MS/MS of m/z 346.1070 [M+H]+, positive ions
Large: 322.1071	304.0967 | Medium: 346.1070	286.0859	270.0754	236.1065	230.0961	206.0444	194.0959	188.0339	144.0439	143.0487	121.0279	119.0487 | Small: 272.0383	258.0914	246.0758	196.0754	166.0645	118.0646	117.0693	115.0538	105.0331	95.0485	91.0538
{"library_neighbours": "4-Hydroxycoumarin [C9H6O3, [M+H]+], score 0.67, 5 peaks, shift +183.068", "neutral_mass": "345.1001", "formula": "C21H15NO4", "smiles": "Cc1ccccc1-c1cc2oc(=O)cc(O)c2c(=O)n1-c1ccccc1", "instrument": "Orbitrap ID-X", "collision_energy": "60% (normalized)"}
